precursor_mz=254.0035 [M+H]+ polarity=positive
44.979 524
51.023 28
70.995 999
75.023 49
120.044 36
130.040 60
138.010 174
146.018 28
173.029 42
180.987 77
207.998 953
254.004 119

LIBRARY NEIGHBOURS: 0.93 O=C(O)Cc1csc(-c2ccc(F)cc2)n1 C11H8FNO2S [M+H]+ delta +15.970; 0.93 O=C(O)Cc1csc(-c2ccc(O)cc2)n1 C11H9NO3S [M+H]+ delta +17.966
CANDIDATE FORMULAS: C9HF6NO (0.0 ppm), C11H8ClNO2S (-0.8 ppm), C8H6ClF2NO4 (+3.5 ppm), C7H6F2NO5P (+4.2 ppm), C7H9FNO4PS (-4.6 ppm); 16 CHNOPSFCl formulas within 5 ppm
FORMULA: C11H8ClNO2S
FRAGMENTS: 207.998 C10H7ClNS+; 173.029 C10H7NS+; 75.023 C6H3+
SMILES: O=C(O)Cc1csc(-c2ccccc2Cl)n1
INSTRUMENT: Orbitrap ID-X, MSn scans merged into one pseudo-MS2
COLLISION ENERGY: NCE 20/30/40/60 merged
